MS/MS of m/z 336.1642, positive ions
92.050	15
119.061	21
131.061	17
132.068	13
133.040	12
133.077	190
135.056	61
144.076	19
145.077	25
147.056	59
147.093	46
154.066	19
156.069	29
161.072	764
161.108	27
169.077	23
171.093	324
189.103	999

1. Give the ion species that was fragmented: [M+H]+
2. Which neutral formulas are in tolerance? C10H21F4N5O3 (-3.4 ppm), C16H19F2N5O (+3.5 ppm), C10H21N7O6 (+4.8 ppm), C15H27ClFN3S (-8.7 ppm), C10H24ClF2N5O3 (+10.0 ppm); 32 CHNOPSFCl formulas within 10 ppm
3. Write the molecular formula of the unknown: C16H19F2N5O
4. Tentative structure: O=C(Nc1cnn(CC(F)F)c1)c1cccnc1N1CCCCC1
5. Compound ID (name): N-[1-(2,2-difluoroethyl)-1H-pyrazol-4-yl]-2-(piperidin-1-yl)pyridine-3-carboxamide
6. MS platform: Bruker timsTOF Pro 2
7. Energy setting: 40 eV
8. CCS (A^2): 181.3
